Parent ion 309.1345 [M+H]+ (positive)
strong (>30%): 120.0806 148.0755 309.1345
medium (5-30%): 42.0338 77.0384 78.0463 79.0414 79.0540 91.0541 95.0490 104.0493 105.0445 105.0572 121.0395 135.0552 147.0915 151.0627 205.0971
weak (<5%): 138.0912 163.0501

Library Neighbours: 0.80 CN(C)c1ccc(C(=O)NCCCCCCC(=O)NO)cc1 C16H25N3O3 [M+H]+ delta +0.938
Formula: C17H16N4O2
Fragments: 148.0755 C9H10NO+, 120.0806 C8H10N+, 105.0572 C7H7N+, 104.0493 C7H6N+, 79.0540 C6H7+, 79.0414 C5H5N+, 77.0384 C6H5+, 42.0338 C2H4N+
Rdbe: 12
Smiles: CN(C)c1cccc(C(=O)Nc2cc(-c3cccnc3)no2)c1
Name: 3-(DIMETHYLAMINO)-N-[3-(PYRIDIN-3-YL)-1,2-OXAZOL-5-YL]BENZAMIDE
Instrument: Orbitrap ID-X, MSn scans merged into one pseudo-MS2
Collision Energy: stepped or merged NCE 20/30/40/60
